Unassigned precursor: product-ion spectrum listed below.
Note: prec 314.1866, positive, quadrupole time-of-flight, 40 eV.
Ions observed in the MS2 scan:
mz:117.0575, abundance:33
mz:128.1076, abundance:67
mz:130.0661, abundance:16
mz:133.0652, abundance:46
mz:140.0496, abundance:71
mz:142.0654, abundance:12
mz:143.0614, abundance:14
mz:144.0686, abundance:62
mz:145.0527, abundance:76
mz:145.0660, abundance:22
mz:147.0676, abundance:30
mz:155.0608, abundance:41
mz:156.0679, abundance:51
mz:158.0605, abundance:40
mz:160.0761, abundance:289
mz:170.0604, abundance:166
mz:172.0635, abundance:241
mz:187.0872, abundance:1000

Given [M+H]+, one obtains M = 314.1866 - 1.0073 = 313.1793 Da.
At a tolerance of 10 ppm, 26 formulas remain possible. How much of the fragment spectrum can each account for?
C10H25ClFN7O 0.0 ppm, 54%
C9H25FN7O2P +0.6 ppm, 79%
C18H23N3O2 +0.9 ppm, 94%
C13H24ClN7 +3.7 ppm, 51%
C11H20FN9O +5.9 ppm, 37%
Since C18H23N3O2 explains more fragment intensity than any rival, it was chosen (+0.9 ppm, RDBE 9).
Reading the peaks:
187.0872 C11H11N2O+, loss of C7H13NO
172.0635 C10H8N2O+, loss of C8H16NO
170.0604 C11H8NO+, loss of C7H16N2O
140.0496 C10H6N+, loss of C8H18N2O2
128.1076 C7H14NO+, loss of C11H10N2O
Fragments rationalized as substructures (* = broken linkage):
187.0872 *Cc1c[nH]nc1-c1ccc(OC)cc1
172.0635 *c1c[nH]nc1-c1ccc(OC)cc1
128.1076 *N1CCOC(C2CC2)C1
So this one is 2-cyclopropyl-4-{[3-(4-methoxyphenyl)-1H-pyrazol-4-yl]methyl}morpholine, C18H23N3O2, with SMILES COc1ccc(-c2n[nH]cc2CN2CCOC(C3CC3)C2)cc1.
